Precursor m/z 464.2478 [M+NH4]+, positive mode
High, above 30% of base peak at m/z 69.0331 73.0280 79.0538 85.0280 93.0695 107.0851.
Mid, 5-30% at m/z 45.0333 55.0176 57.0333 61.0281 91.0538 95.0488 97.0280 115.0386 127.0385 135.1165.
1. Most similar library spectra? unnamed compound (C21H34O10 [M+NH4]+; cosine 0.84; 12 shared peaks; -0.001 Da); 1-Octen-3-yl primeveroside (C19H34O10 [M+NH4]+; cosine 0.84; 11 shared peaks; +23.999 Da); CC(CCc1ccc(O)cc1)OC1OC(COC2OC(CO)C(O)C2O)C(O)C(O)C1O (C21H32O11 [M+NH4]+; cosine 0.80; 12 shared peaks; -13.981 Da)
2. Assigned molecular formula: C21H34O10
3. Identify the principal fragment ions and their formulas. 93.0695 C7H9+, 85.0280 C4H5O2+, 73.0280 C3H5O2+
4. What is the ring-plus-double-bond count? 5
5. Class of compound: Prenol lipids / Terpene glycosides
6. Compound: [(1S,5R)-6,6-Dimethylbicyclo[3.1.1]hept-2-en-2-yl]methyl 6-O-alpha-L-arabinopyranosyl-beta-D-glucopyranoside
7. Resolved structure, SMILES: CC1(C)C2CC=C(COC3OC(COC4OCC(O)C(O)C4O)C(O)C(O)C3O)C1C2
8. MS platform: Orbitrap ID-X
9. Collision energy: 60% (normalized)
